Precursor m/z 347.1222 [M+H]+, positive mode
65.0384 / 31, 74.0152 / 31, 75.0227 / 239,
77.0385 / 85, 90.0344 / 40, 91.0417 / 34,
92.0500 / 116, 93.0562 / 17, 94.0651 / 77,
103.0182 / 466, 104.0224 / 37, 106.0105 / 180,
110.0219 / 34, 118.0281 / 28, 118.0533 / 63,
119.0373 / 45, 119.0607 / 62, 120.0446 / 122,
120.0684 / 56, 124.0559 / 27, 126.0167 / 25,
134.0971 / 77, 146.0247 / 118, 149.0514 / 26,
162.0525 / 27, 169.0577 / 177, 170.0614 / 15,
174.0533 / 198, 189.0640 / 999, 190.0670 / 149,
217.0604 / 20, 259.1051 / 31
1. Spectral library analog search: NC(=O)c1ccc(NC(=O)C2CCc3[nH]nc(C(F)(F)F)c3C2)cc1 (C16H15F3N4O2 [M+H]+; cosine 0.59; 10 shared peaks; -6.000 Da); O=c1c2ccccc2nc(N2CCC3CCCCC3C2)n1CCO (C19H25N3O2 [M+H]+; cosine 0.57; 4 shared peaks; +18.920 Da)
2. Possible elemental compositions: C15H17F3N2O4 (+2.5 ppm), C11H22ClF2N4O2P (+3.5 ppm), C15H23O7P (-9.3 ppm), C13H16F6N2O2 (+9.6 ppm); 90 CHNOPSFCl formulas within 10 ppm
3. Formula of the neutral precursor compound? C15H17F3N2O4
4. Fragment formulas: 189.0640 C8H8F3N2+; 103.0182 C7H3O+; 75.0227 C6H3+
5. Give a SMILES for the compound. CC(C)(CC(=O)Nc1ccc(C(=O)NCC(F)(F)F)cc1)C(=O)O
6. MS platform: Bruker timsTOF Pro 2
7. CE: 60 eV
8. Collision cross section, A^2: 186.2
